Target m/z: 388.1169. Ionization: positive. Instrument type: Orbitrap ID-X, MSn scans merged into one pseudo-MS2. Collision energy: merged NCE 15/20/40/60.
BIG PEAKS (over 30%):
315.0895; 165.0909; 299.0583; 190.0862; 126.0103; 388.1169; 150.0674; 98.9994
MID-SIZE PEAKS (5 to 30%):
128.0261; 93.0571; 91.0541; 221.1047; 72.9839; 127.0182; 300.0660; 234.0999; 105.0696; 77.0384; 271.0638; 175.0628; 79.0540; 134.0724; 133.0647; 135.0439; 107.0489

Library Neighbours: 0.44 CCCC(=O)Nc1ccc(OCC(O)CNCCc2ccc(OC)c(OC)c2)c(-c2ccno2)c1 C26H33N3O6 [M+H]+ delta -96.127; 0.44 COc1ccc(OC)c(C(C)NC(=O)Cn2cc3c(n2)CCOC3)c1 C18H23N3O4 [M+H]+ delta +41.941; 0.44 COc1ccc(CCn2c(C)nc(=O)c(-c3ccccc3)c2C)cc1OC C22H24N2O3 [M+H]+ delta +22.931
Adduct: [M+H]+
Neutral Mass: 387.1098
Candidate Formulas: C17H18N5O4P (0.0 ppm), C9H19F5N5O4P (+0.4 ppm), C18H18ClN5O3 (-0.5 ppm), C18H17F4NO4 (+0.7 ppm), C18H21Cl2F2N3 (+4.0 ppm); 65 CHNOPSFCl formulas within 5 ppm
Formula: C18H18ClN5O3
Diagnostic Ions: 107.0489 = hydroxybenzyl, 91.0541 = benzyl/tropylium, 77.0384 = phenyl
Smiles: COc1ccc(CCNC(=O)c2nnn(-c3ccc(Cl)cc3)n2)cc1OC
